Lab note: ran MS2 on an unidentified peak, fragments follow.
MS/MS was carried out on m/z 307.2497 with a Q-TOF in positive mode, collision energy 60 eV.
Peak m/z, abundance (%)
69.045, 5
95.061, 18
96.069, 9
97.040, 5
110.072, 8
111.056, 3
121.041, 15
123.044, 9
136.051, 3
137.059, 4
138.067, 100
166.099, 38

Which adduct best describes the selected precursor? [M+H]+
Suggest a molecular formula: C17H30N4O
Which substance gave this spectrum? 3-(1-ethyl-3,5-dimethyl-1H-pyrazol-4-yl)-1-(4-ethylcyclohexyl)-1-methylurea
Can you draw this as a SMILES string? CCC1CCC(N(C)C(=O)Nc2c(C)nn(CC)c2C)CC1
